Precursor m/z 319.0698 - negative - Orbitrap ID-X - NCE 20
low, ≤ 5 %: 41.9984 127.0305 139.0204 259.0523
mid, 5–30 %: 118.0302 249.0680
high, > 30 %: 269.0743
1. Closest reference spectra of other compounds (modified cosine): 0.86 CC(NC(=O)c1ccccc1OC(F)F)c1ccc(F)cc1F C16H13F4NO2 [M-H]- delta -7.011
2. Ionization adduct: [M-H]-
3. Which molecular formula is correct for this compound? C16H11F3N2O2
4. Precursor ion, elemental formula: C16H10F3N2O2-
5. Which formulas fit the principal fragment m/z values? 269.0743 C15H10FN2O2-, 249.0680 C15H9N2O2-, 118.0302 C7H4NO-
6. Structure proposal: N#Cc1ccc(CNC(=O)c2ccccc2OC(F)F)c(F)c1
